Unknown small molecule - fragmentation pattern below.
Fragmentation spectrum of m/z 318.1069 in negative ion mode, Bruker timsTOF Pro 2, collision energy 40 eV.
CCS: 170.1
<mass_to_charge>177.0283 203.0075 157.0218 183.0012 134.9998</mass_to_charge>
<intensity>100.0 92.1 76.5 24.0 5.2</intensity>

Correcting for [M-H]-, the parent compound comes out at 318.1069 + 1.0073 = 319.1142 Da.
49 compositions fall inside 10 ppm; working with C13H16F3N3O3 (-0.6 ppm; RDBE 6).
Which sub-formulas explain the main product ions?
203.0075 C7H2F3N2O2-, loss of C6H13NO
183.0012 C7HF2N2O2-, loss of C6H14FNO
177.0283 C6H4F3N2O-, loss of C7H11NO2
157.0218 C6H3F2N2O-, loss of C7H12FNO2
Compound: O=C(NCC1CCCOC1)Nc1cc(C(F)(F)F)c[nH]c1=O; Formula: C13H16F3N3O3
